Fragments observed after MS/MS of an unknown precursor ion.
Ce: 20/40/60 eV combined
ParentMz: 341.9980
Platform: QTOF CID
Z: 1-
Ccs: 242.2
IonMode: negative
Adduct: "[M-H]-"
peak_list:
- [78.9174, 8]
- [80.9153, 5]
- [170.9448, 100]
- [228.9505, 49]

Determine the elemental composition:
C13H14BrNO5
Annotated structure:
C1COCC(C(=O)O)N1C(=O)COc1ccc(Br)cc1
What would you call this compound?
4-[2-(4-bromophenoxy)acetyl]morpholine-3-carboxylic acid
